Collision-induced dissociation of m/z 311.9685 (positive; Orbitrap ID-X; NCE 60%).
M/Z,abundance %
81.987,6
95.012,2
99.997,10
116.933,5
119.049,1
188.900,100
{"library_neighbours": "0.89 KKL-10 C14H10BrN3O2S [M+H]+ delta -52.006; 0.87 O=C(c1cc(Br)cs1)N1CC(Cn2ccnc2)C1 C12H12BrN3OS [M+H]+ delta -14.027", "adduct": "[M+H-H2O]+", "neutral_mass": "328.9721", "formula": "C12H12BrNO3S", "smiles": "C(NC(=O)c1cc(Br)cs1)C(C)(O)c1ccco1"}
